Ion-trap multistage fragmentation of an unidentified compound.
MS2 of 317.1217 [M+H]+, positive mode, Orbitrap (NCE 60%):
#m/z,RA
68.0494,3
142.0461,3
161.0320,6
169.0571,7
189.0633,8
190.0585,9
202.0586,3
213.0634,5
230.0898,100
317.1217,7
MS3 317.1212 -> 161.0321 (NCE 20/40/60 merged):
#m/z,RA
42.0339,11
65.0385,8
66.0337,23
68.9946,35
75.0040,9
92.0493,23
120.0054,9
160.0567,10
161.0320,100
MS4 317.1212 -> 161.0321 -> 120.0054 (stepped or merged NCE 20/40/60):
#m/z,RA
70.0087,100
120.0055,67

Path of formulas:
C13H16F3N4O2+ -(C7H12N2O2)-> C6H4F3N2+ -(C2H3N)-> C4HF3N+
Neutral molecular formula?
C13H15F3N4O2
In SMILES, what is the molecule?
Cc1nc(N2CCC(N3CCOC3=O)C2)cc(C(F)(F)F)n1
